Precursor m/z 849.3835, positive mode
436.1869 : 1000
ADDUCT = [2M+Na]+
NEUTRAL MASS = 413.1976
FORMULA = C20H24FN7O2
INSTRUMENT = Bruker timsTOF Pro 2
COLLISION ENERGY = 40 eV
CCS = 278.3
